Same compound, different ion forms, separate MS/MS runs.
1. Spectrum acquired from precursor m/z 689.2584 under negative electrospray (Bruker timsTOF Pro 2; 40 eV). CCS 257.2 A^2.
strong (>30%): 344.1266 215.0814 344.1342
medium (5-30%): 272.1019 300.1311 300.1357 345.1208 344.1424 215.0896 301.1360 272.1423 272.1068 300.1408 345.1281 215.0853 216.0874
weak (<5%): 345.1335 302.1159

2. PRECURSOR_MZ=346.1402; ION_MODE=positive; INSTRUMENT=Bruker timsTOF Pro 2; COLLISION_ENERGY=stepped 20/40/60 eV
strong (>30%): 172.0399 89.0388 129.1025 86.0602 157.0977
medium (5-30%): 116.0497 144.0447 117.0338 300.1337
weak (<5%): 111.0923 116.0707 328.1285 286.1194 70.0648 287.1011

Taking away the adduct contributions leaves 345.1328 from 689.2584 as [2M-H]-, 345.1329 from 346.1402 as [M+H]+.
formula: C17H19N3O5
fragments: from the [M+H]+ precursor, 172.0399 C10H6NO2+, 157.0977 C7H13N2O2+, 129.1025 C6H13N2O+, 89.0388 C7H5+, 86.0602 C4H8NO+
name: 2-[N-(2-acetamidoethyl)-1-[4-(1,3-oxazol-5-yl)phenyl]formamido]propanoic acid
smiles: CC(=O)NCCN(C(=O)c1ccc(-c2cnco2)cc1)C(C)C(=O)O
